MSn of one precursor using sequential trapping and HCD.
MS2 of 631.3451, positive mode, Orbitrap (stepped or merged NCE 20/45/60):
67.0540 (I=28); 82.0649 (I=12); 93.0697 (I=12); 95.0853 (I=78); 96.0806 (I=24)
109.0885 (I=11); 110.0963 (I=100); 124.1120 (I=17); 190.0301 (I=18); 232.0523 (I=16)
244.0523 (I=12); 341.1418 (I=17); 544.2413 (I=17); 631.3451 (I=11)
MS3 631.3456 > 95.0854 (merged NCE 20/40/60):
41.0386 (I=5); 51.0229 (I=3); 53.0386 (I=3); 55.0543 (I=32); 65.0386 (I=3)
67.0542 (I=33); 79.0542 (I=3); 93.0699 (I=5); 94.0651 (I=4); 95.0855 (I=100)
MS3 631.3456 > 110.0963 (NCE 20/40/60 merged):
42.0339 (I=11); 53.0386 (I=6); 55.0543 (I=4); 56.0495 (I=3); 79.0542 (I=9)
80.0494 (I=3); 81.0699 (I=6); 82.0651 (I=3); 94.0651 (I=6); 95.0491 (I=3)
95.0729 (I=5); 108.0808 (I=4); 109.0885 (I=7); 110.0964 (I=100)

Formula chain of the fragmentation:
C32H48FN6O4S+ -(C25H37FN6O4S)-> C7H11+
C32H48FN6O4S+ -(C25H36FN5O4S)-> C7H12N+
Adduct	[M+H]+
Formula	C32H47FN6O4S
Smiles	CCN(C(=O)c1cc(F)ccc1Oc1cncnc1N1CC2(CCN(CC3CCC(NS(=O)(=O)CC)CC3)CC2)C1)C(C)C
